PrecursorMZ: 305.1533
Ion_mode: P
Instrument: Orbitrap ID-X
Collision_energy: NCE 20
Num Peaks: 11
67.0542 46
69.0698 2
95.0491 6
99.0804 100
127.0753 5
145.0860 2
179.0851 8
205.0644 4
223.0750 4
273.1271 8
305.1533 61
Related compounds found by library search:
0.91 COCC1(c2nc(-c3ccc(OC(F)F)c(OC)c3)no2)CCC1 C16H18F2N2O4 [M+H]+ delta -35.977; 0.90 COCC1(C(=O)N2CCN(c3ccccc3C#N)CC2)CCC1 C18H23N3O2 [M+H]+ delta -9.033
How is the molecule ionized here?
[M+H]+
Candidate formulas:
C13H24N2O4S (+1.1 ppm), C13H22ClFN4O (-2.0 ppm), C14H20N6S (-3.3 ppm), C16H23F3S (-4.1 ppm); 15 CHNOPSFCl formulas within 5 ppm
State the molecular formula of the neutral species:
C13H24N2O4S
What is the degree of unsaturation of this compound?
3
Predicted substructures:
amide, methoxy, sulfonamide, pyrrolidine
Assigned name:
rac-[(3R,4R)-1-[1-(methoxymethyl)cyclobutanecarbonyl]-4-methylpyrrolidin-3-yl]methanesulfonamide
SMILES:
COCC1(C(=O)N2CC(C)C(CS(N)(=O)=O)C2)CCC1
